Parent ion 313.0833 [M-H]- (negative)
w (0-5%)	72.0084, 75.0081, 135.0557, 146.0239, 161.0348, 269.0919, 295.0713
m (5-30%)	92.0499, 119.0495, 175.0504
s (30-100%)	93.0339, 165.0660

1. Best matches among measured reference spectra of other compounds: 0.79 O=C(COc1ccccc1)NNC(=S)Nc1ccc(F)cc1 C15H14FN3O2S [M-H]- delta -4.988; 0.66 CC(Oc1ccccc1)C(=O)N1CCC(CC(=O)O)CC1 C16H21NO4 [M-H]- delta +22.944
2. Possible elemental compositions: C7H16F2N8S2 (-0.5 ppm), C16H14N2O5 (+1.0 ppm), C10H15N6O4P (+4.3 ppm), C14H19O6P (-4.3 ppm); 30 CHNOPSFCl formulas within 5 ppm
3. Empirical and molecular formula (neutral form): C16H14N2O5
4. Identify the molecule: 2-{[2-(phenoxyacetyl)hydrazino]carbonyl}benzoic acid
5. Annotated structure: O=C(COc1ccccc1)NNC(=O)c1ccccc1C(=O)O
6. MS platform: Orbitrap ID-X
7. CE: NCE 30%
